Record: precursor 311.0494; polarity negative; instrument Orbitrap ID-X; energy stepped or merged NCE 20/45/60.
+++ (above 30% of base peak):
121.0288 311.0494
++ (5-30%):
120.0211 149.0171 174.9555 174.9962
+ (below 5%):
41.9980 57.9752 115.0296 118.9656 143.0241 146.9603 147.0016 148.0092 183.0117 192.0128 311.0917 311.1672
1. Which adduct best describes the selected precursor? [M-H]-
2. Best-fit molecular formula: C16H12N2O3S
3. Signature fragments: 41.9980 = cyanate
4. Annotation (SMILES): COC(=O)c1ccc(C(=O)Nc2ccc3scnc3c2)cc1
